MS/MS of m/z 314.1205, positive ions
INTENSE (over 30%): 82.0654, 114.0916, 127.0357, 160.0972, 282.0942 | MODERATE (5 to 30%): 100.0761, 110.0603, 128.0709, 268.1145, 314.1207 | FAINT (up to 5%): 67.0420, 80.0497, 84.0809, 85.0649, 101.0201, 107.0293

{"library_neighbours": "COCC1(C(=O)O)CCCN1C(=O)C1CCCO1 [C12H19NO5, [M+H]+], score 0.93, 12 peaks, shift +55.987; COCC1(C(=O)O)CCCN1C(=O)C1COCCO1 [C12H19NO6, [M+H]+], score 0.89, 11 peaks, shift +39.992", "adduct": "[M+H]+", "formula": "C15H17F2NO4", "fragments": "282.0942 C14H14F2NO3+; 160.0972 C7H14NO3+; 127.0357 C7H5F2+; 114.0916 C6H12NO+; 82.0654 C5H8N+", "smiles": "COCC1(C(=O)O)CCCN1C(=O)Cc1c(F)cccc1F", "instrument": "Bruker timsTOF Pro 2", "collision_energy": "20/40/60 eV combined", "ccs": "162.7"}
